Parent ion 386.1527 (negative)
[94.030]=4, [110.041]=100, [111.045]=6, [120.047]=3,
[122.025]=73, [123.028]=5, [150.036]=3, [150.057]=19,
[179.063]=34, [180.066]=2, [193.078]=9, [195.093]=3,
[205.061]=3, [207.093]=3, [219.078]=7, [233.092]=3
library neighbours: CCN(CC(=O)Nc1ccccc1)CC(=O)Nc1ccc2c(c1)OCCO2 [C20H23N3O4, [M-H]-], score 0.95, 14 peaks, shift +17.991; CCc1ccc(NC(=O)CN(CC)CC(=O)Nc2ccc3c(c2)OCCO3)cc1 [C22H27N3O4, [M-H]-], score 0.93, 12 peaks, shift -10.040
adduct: [M-H]-
candidate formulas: C14H28Cl2FN5O2 (-1.1 ppm), C20H22FN3O4 (+1.4 ppm), C16H29F3NO2PS (-2.3 ppm); 97 CHNOPSFCl formulas within 10 ppm
formula: C20H22FN3O4
smiles: CCN(CC(=O)Nc1ccc(F)cc1)CC(=O)Nc1ccc2c(c1)OCCO2
name: 2-({[(2,3-dihydro-1,4-benzodioxin-6-yl)carbamoyl]methyl}(ethyl)amino)-N-(4-fluorophenyl)acetamide
instrument: Bruker timsTOF Pro 2
collision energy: 40 eV
ccs: 196.6
